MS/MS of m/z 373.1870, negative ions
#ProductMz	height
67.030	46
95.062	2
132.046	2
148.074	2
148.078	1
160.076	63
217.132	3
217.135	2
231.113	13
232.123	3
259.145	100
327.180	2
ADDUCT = [M+HCOO]-
FORMULA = C18H24N4O2
FRAGMENTS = 259.145 C15H19N2O2-, 231.113 C13H15N2O2-, 160.076 C10H10NO-, 67.030 C3H3N2-
SMILES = CCC(C)NC(=O)c1cccc(CNC(=O)CCn2cccn2)c1
INSTRUMENT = Bruker timsTOF Pro 2
COLLISION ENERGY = 40 eV
CCS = 189.8
